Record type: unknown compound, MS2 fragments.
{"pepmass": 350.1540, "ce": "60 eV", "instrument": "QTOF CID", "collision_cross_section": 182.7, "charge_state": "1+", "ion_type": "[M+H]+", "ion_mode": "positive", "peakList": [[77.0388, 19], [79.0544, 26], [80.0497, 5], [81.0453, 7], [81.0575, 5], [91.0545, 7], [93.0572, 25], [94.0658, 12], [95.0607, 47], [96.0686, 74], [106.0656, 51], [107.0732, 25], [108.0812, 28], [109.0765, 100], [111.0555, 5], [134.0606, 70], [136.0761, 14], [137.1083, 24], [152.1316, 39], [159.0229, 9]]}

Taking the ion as [M+H]+, the neutral mass is 350.1540 - 1.0073 = 349.1467 Da.
formula_candidates=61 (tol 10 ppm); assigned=C17H23N3O3S; error=+2.0 ppm; rdbe=8
Fragment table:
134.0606 C8H8NO+, loss of C9H16N2O2S
109.0765 C6H9N2+, loss of C11H15NO3S
106.0656 C7H8N+, loss of C10H16N2O3S
96.0686 C5H8N2+, loss of C12H16NO3S
95.0607 C5H7N2+, loss of C12H17NO3S
Q: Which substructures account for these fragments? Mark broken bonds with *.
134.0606 *Nc1ccc2c(c1)COC2
109.0765 *Cn1nc(C)c(*)c1C
96.0686 *c1c(C)nn(*)c1C
95.0607 *c1c(C)nn(*)c1C
Candidate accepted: Cc1nn(CC(C)C)c(C)c1S(=O)(=O)Nc1ccc2c(c1)COC2, C17H23N3O3S.
